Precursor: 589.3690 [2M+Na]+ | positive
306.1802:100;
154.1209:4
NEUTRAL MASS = 283.1896
FORMULA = C14H25N3O3
SMILES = Cc1nc(CNC(=O)NC(CCO)C(C)(C)C)oc1C
INSTRUMENT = Bruker timsTOF Pro 2
COLLISION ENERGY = 40 eV
CCS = 242.1
